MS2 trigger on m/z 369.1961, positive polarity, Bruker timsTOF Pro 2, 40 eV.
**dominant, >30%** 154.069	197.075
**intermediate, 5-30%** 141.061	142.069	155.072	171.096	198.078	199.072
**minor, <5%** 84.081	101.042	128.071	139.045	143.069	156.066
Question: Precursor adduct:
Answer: [M+H]+
Question: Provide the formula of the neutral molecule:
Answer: C17H28N4O3S
Question: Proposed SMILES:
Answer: CCOC(=O)N1CCC(NC(=O)NCCc2nc(CC)c(C)s2)CC1
